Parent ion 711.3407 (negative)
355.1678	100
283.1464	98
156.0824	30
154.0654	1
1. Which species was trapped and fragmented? [2M-H]-
2. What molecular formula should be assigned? C20H24N2O4
3. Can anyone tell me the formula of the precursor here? C40H47N4O8-
4. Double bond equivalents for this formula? 10
5. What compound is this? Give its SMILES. N(CCC(=O)O)(C(=O)c1ccc(-c2ccccc2)n1C)C1CCOCC1
6. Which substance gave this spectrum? 3-[1-(1-methyl-5-phenyl-1H-pyrrol-2-yl)-N-(oxan-4-yl)formamido]propanoic acid
7. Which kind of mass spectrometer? Bruker timsTOF Pro 2
8. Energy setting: 20/40/60 eV combined
9. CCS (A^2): 268.3
